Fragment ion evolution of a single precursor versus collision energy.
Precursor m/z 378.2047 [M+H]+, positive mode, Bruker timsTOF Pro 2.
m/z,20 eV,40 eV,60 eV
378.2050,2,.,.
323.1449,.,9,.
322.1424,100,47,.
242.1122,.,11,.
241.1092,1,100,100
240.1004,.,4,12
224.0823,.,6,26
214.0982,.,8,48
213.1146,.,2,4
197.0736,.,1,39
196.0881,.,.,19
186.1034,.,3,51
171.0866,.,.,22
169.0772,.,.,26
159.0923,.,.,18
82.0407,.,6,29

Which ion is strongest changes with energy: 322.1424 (C16H16N7O+) at the low end, 241.1092 (C13H13N4O+) at the high end.
1. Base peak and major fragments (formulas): 322.1424 C16H16N7O+; 241.1092 C13H13N4O+; 240.1004 C11H10N7+; 224.0823 C13H10N3O+; 82.0407 C3H4N3+
2. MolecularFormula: C20H23N7O
3. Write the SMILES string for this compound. c12cnn(-c3cc(C)cc(C)c3)c1ncn(Cc1ncnn1C(C)(C)C)c2=O
